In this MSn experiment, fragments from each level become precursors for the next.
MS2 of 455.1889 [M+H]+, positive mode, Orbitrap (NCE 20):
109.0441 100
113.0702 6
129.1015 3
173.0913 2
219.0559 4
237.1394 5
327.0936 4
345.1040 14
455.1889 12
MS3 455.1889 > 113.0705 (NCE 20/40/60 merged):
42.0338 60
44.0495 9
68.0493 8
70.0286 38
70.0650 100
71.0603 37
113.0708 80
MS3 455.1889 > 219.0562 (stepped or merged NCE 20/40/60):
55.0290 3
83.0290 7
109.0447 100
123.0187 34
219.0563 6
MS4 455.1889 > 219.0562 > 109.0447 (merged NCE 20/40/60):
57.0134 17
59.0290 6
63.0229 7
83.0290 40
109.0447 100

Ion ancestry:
C24H25F2N4O3+ -(C19H16F2N2O2)-> C5H9N2O+
C24H25F2N4O3+ -(C13H17FN2O)-> C11H8FN2O2+ -(C4H2N2O2)-> C7H6F+
1. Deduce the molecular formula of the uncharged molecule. C24H24F2N4O3
2. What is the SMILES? CC(=O)N1CCN(C(=O)c2cn(Cc3ccc(F)cc3)nc2OCc2ccc(F)cc2)CC1
